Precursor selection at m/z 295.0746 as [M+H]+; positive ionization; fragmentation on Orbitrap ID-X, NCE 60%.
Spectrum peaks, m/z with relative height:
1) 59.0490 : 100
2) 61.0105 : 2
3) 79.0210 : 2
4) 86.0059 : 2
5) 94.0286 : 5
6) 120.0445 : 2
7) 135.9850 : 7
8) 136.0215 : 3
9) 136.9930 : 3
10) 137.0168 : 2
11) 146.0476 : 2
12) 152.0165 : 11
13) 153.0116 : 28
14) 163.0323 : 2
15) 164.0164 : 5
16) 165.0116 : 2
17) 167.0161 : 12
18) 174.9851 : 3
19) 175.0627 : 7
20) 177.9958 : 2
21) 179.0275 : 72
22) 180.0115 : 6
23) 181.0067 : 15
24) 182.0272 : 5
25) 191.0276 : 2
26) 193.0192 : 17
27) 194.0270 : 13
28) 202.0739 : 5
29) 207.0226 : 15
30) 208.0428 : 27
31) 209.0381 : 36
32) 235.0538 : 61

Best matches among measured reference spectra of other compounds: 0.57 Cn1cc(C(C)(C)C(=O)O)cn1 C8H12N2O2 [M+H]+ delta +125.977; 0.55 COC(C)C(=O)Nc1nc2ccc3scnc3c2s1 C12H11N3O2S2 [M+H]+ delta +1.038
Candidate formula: C13H14N2O4S
Major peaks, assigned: 235.0538 C11H11N2O2S+; 209.0381 C9H9N2O2S+; 179.0275 C8H7N2OS+; 153.0116 C6H5N2OS+; 59.0490 C3H7O+
What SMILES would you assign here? COC(C)C(=O)Nc1nc2cc3c(cc2s1)OCCO3
